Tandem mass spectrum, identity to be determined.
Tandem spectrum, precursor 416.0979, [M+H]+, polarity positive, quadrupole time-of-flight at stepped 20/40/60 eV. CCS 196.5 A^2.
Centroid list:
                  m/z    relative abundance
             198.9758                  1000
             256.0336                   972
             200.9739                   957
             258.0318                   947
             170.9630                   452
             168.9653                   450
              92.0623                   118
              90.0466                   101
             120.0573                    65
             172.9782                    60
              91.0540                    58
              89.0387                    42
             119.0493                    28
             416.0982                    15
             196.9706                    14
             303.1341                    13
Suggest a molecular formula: C20H22BrN3O2
Which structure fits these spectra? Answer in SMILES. COc1ccc(Br)cc1CN(C)C(C)c1nnc(-c2ccc(C)cc2)o1
